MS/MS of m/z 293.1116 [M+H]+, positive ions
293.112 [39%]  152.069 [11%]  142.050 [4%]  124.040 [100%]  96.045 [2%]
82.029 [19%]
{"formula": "C12H15F3N2O3", "smiles": "C1CCC(O)(C(F)(F)F)CN1C(=O)c1nc(C)oc1C", "name": "1-(2,5-dimethyl-1,3-oxazole-4-carbonyl)-3-(trifluoromethyl)piperidin-3-ol", "instrument": "Bruker timsTOF Pro 2", "collision_energy": "stepped 20/40/60 eV", "ccs": "156.2"}
